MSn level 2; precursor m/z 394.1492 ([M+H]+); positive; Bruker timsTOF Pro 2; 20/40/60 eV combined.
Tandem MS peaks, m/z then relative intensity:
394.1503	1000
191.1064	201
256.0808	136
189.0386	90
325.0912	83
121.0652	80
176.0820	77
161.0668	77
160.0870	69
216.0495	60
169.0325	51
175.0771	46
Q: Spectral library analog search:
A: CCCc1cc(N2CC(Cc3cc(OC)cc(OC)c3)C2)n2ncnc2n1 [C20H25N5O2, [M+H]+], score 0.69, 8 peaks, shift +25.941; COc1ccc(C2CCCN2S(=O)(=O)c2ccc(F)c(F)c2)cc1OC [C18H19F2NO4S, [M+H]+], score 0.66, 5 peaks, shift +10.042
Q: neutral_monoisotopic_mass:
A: 393.1413
Q: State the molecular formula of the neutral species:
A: C18H18F3N5O2
Q: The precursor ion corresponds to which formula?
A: C18H19F3N5O2+
Q: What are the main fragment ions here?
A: 256.0808 C10H9F3N5+, 216.0495 C7H5F3N5+, 191.1064 C12H15O2+, 189.0386 C6H4F3N4+, 121.0652 C8H9O+
Q: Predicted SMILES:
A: COc1ccc(C2CCCN2c2ccc3nnc(C(F)(F)F)n3n2)c(OC)c1
